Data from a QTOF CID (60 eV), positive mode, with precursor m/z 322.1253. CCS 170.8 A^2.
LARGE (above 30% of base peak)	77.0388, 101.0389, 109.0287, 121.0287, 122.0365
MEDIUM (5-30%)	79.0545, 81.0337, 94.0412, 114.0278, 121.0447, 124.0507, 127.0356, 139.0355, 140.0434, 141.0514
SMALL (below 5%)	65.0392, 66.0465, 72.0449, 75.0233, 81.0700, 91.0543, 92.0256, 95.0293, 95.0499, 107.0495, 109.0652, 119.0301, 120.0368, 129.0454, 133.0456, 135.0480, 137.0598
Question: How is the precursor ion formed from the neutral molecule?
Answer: [M+H]+
Question: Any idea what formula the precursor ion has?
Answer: C17H18F2NO3+
Question: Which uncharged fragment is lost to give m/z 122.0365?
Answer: C10H12F2NO
Question: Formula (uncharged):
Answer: C17H17F2NO3
Question: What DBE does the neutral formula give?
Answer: 9
Question: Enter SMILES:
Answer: COc1ccccc1OCC(=O)NCCc1cc(F)cc(F)c1
Question: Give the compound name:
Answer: N-[2-(3,5-difluorophenyl)ethyl]-2-(2-methoxyphenoxy)acetamide
